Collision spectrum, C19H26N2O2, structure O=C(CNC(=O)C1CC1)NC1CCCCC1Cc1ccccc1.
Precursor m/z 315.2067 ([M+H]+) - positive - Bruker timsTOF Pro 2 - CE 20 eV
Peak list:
190.1596=100.0%|126.0554=25.2%|173.1330=21.4%|315.2075=12.7%|98.0605=8.6%|91.0544=7.8%|247.1806=7.3%|105.0701=4.6%
Collision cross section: 176.6
